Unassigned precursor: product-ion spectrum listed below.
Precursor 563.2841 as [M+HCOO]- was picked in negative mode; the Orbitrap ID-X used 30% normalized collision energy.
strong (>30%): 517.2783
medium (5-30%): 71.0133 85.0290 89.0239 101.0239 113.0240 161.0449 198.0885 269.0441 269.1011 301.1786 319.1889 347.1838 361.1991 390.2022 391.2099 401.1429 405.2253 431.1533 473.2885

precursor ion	C30H43O10-
neutral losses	CH2O2 (formic acid from the adduct) to 517.2783
formula	C29H42O8
class	Prenol lipids / Triterpenoids
np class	Terpenoids / Steroids
smiles	CC1OC(=O)C(C)C1CC(=O)C(C)(O)C1CCC2(O)C3=CC(=O)C4CC(O)C(O)CC4(C)C3CCC12C
